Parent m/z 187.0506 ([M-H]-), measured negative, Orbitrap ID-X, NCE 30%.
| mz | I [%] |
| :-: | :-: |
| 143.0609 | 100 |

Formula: C10H8N2O2
Smiles: c1cccc2ncc(C(=O)O)c(N)c12
